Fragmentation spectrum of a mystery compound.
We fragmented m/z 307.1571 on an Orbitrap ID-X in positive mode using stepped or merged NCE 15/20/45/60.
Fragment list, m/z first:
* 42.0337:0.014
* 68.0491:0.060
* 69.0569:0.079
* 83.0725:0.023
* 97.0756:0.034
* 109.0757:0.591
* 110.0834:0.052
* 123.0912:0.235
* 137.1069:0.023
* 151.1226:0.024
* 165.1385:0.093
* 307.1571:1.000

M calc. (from [M+H]+): 307.1571 - 1.0073 = 306.1498 Da
13 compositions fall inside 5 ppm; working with C17H23ClN2O (-0.2 ppm; RDBE 7).
Fragments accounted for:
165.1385 C10H17N2+, loss of C7H7ClO
123.0912 C7H11N2+, loss of C10H13ClO
110.0834 C6H10N2+, loss of C11H14ClO
109.0757 C6H9N2+, loss of C11H15ClO
97.0756 C5H9N2+, loss of C12H15ClO
The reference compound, Cc1ccc(OCCCCCc2c(C)n[nH]c2C)c(Cl)c1, has the formula C17H23ClN2O.
